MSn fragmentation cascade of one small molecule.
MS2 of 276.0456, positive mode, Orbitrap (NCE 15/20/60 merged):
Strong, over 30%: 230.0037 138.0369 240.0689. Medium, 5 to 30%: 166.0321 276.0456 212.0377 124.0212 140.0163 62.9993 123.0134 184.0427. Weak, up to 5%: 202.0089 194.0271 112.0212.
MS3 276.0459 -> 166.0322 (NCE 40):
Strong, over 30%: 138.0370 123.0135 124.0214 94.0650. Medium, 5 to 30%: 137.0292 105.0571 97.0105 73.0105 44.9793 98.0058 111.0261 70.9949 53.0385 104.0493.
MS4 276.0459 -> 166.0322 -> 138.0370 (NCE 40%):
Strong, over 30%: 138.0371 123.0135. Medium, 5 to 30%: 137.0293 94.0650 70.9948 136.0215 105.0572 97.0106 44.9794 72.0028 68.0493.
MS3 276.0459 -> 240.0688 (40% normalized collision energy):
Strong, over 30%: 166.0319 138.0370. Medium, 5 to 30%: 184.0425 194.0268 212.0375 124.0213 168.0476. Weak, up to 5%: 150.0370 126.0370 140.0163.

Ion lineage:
C11H15ClNO3S+ -(C3H7ClO2)-> C8H8NOS+ -(CO)-> C7H8NS+
C11H15ClNO3S+ -(ClH)-> C11H14NO3S+
ADDUCT	[M+H]+
FORMULA	C11H14ClNO3S
SMILES	CCOC(=O)C(=C(O)C(C)Cl)c1nc(C)cs1
